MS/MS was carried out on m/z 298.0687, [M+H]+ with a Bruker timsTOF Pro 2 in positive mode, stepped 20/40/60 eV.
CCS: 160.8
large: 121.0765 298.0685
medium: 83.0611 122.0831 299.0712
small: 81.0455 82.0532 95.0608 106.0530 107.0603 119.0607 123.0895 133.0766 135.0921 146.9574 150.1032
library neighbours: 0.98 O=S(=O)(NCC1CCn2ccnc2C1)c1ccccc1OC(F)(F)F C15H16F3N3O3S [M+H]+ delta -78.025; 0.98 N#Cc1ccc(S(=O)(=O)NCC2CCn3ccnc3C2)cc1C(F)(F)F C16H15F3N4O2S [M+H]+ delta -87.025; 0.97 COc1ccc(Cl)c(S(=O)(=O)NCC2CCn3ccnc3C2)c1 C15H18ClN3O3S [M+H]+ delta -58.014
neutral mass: 297.0606
formula: C12H15N3O2S2
fragments: 121.0765 C7H9N2+, 119.0607 C7H7N2+, 106.0530 C6H6N2+, 83.0611 C4H7N2+
rdbe: 7
smiles: O=S(=O)(NCC1CCn2ccnc2C1)c1cccs1
name: N-({5H,6H,7H,8H-imidazo[1,2-a]pyridin-7-yl}methyl)thiophene-2-sulfonamide
